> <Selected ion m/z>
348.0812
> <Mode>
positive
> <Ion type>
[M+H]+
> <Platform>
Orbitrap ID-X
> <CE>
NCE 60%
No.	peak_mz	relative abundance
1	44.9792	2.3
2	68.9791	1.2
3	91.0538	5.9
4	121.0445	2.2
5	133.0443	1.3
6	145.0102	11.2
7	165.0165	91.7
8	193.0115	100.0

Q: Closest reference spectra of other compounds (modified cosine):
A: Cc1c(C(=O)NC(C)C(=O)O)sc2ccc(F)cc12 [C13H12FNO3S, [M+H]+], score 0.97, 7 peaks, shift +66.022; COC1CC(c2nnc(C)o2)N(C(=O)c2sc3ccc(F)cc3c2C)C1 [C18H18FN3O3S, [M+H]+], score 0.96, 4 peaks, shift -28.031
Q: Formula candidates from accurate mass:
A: C16H14FN3O3S (-0.2 ppm), C9H22N3O5PS2 (+0.2 ppm), C14H8F3N7O (-0.9 ppm), C10H15FN7O2PS (+2.8 ppm), C9H17ClF2N5O3P (+3.9 ppm); 53 CHNOPSFCl formulas within 5 ppm
Q: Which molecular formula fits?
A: C16H14FN3O3S
Q: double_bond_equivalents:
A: 11
